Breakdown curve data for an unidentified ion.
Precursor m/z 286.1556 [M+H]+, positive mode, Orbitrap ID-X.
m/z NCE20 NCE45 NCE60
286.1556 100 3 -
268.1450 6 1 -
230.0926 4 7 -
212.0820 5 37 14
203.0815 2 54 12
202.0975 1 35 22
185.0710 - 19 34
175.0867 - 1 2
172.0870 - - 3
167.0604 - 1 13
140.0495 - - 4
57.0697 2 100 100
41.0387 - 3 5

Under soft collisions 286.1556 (C16H20N3O2+) leads; under hard collisions 57.0697 (C4H9+) leads.
1. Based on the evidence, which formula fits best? C16H19N3O2
2. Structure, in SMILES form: CC(C)(C)C(=O)Nc1ccc(-c2cc(CO)ccn2)cn1
